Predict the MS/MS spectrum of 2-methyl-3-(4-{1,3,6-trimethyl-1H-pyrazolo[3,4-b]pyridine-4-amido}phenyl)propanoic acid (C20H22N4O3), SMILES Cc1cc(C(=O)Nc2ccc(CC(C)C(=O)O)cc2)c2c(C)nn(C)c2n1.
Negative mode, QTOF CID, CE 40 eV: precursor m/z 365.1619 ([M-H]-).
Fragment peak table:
dominant | 160.087,204.066,292.133
intermediate | 118.029,145.063,160.028,160.076,365.165
minor | 186.040
CCS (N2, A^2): 217.0
